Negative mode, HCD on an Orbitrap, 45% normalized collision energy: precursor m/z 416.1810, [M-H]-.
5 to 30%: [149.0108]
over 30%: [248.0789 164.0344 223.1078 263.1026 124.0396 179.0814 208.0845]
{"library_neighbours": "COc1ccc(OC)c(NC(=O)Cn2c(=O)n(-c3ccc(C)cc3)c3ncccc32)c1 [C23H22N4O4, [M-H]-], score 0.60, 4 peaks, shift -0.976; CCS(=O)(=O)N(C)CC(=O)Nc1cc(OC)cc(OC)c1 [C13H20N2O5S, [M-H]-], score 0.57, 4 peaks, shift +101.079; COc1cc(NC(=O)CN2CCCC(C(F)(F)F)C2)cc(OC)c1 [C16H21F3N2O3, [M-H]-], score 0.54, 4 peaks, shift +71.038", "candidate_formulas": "C16H27F4N3O5 (-1.0 ppm), C15H28FN9S2 (-2.5 ppm), C13H28FN5O9 (+2.8 ppm), C16H34Cl2FN5S (-3.2 ppm), C21H27N3O6 (-4.1 ppm); 54 CHNOPSFCl formulas within 5 ppm", "formula": "C21H27N3O6", "fragments": "263.1026 C13H15N2O4-, 248.0789 C12H12N2O4-, 223.1078 C11H15N2O3-, 164.0344 C8H6NO3-, 124.0396 C6H6NO2-", "groups": "amide; methoxy; tertiary amine; benzene ring; pyridine; morpholine", "smiles": "COc1ccc(NC(=O)Cn2cc(OC)c(=O)cc2CN2CCOCC2)cc1OC"}
